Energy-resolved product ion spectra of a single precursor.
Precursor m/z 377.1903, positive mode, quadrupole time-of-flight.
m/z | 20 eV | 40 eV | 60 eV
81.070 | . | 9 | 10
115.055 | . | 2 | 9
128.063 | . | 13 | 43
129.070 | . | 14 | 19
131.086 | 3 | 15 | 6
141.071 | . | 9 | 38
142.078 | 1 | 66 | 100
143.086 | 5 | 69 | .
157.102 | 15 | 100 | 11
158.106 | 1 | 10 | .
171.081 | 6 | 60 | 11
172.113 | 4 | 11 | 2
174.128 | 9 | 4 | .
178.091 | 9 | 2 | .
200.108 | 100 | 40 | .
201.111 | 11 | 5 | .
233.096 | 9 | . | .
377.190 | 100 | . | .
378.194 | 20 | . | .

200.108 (C13H14NO+) is most intense at low collision energy but is overtaken by 142.078 (C11H10+) at high collision energy.
adduct: [M+H]+
formula: C20H28N2O3S
smiles: Cc1cccc(C2=CCN(C(=O)NC3CCC(S(C)(=O)=O)CC3)CC2)c1
